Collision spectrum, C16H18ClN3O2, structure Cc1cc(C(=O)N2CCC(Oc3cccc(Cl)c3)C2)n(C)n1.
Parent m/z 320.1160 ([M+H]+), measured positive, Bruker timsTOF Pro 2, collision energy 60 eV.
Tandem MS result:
strong (>30%): 123.056 125.016 152.083
medium (5-30%): 81.046 95.061 99.000 109.077 192.114
